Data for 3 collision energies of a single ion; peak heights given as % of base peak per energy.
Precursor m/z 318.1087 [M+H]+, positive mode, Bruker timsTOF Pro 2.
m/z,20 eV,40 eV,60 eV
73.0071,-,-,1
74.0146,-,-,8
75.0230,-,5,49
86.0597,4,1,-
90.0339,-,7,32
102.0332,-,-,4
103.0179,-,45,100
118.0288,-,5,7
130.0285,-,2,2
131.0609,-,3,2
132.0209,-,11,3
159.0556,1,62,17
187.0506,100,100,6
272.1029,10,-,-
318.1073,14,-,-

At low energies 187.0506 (C10H7N2O2+) dominates the spectrum; 103.0179 (C7H3O+) does so at high energies.
1. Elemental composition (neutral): C15H15N3O5
2. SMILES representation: Cc1noc(-c2ccc(C(=O)N3CCOC(C(=O)O)C3)cc2)n1
3. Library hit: 4-[4-(3-methyl-1,2,4-oxadiazol-5-yl)benzoyl]morpholine-2-carboxylic acid
